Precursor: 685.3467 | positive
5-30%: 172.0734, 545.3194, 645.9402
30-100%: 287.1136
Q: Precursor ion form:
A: [2M+H]+
Q: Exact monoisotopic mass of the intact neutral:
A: 342.1692
Q: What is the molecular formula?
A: C18H22N4O3
Q: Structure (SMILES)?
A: COC(=O)CC1Cc2ccccc2N1C(=O)c1ncn(C(C)(C)C)n1
Q: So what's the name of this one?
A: methyl 2-[1-(1-tert-butyl-1H-1,2,4-triazole-3-carbonyl)-2,3-dihydro-1H-indol-2-yl]acetate
Q: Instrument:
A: Bruker timsTOF Pro 2
Q: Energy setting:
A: 40 eV
Q: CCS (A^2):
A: 258.5
